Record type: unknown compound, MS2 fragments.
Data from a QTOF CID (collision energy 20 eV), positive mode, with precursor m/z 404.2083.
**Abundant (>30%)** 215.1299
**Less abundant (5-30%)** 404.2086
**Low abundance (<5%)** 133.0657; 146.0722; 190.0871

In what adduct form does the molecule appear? [M+H]+
Based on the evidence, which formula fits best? C23H25N5O2
Substructure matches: amide, benzene ring, pyrrolidine
Report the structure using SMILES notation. Cc1cc(C)cc(C(=O)NCC(=O)N2CCCC2c2nc(-c3ccccc3)n[nH]2)c1
Can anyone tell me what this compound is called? 3,5-dimethyl-N-{2-oxo-2-[2-(3-phenyl-1H-1,2,4-triazol-5-yl)pyrrolidin-1-yl]ethyl}benzamide
